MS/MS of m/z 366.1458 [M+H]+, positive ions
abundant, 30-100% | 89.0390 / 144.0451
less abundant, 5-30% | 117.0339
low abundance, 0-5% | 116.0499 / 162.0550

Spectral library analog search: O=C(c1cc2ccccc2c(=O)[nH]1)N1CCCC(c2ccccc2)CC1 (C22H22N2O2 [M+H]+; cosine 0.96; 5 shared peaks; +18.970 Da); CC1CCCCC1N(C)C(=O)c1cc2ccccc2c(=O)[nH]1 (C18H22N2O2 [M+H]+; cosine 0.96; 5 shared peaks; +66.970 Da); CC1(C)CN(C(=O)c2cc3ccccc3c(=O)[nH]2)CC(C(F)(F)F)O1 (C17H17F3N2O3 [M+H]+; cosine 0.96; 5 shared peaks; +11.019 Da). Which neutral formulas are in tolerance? C20H19N3O4 (+2.6 ppm), C11H18F3N9S (+7.5 ppm), C19H22F2NO2P (+7.9 ppm), C12H26F2NO7P (-8.1 ppm); 85 CHNOPSFCl formulas within 10 ppm. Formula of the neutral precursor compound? C20H19N3O4. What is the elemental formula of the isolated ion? C20H20N3O4+. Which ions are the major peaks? 144.0451 C9H6NO+; 117.0339 C8H5O+; 89.0390 C7H5+. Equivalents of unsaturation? 13. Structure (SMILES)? CN(C)C(=O)COc1ccc(NC(=O)c2cc3ccccc3c(=O)[nH]2)cc1. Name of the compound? N-{4-[(dimethylcarbamoyl)methoxy]phenyl}-1-oxo-1,2-dihydroisoquinoline-3-carboxamide. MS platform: Bruker timsTOF Pro 2. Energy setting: 60 eV. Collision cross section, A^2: 181.6.
